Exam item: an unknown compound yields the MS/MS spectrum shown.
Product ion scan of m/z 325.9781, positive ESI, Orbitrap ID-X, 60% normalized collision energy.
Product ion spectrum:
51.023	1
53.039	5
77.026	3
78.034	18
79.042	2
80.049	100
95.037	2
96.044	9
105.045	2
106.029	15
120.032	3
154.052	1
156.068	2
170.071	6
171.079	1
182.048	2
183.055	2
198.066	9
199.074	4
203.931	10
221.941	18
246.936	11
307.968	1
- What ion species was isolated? [M+H]+
- Which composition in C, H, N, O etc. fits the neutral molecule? C11H8IN3O
- Structure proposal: n1cc(I)ccc1NC(=O)c1cccnc1
